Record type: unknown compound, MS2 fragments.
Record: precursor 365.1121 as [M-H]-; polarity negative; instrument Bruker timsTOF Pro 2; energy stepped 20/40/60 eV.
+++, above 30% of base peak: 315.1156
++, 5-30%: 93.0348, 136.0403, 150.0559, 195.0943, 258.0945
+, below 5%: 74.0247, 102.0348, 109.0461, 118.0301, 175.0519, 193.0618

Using [M-H]-, the arithmetic 365.1121 + 1.0073 gives 366.1194 Da for M.
Accurate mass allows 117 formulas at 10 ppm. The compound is C18H17F3N2O3 (+0.7 ppm, 10 rings plus double bonds).
Sub-formulas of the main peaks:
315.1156 C17H16FN2O3-, loss of CF2
195.0943 C10H12FN2O-, loss of C8H4F2O2
150.0559 C8H8NO2-, loss of C10H8F3NO
136.0403 C7H6NO2-, loss of C11H10F3NO
118.0301 C7H4NO-, loss of C11H12F3NO2
109.0461 C7H6F-, loss of C11H10F2N2O3
93.0348 C6H5O-, loss of C12H11F3N2O2
What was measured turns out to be O=C(CNC(=O)c1ccccc1OC(F)F)NCCc1ccc(F)cc1, i.e. C18H17F3N2O3.
